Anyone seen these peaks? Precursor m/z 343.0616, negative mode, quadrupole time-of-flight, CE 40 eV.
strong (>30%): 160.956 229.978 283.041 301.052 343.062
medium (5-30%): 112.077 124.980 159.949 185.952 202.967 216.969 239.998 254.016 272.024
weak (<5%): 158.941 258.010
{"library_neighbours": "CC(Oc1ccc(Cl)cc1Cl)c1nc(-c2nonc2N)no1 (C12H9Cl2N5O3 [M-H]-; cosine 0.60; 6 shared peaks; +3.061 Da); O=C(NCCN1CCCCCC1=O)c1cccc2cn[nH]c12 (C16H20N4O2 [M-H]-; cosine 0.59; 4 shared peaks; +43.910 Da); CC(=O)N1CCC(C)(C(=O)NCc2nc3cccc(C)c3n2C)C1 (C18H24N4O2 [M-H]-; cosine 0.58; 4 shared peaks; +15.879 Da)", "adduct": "[M-H]-", "formula": "C15H18Cl2N2O3", "fragments": "301.052 C13H15Cl2N2O2-; 229.978 C9H6Cl2NO2-; 160.956 C6H3Cl2O-", "smiles": "CC(=O)N1CCN(C(=O)c2cc(Cl)cc(Cl)c2O)C(C)(C)C1"}
